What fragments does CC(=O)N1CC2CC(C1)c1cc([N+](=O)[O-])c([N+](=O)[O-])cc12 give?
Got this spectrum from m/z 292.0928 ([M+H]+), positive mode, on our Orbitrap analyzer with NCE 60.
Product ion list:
200.107; 100
108.044; 23
158.096; 17
44.049; 12
129.069; 11
42.034; 9
156.081; 8
53.038; 7
115.054; 7
43.018; 6
127.054; 6
128.062; 5
